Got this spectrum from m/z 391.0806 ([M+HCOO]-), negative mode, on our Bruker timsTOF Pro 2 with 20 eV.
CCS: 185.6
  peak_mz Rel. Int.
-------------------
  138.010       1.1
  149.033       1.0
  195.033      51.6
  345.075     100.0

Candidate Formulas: C14H14ClF3N4O (+4.5 ppm), C14H16F2N2O4S (+7.3 ppm), C22H18S2 (-7.5 ppm); 109 CHNOPSFCl formulas within 10 ppm
Formula: C14H14ClF3N4O
Smiles: CNC(=O)c1ccc(Cl)c(NCc2cc(C(F)(F)F)nn2C)c1
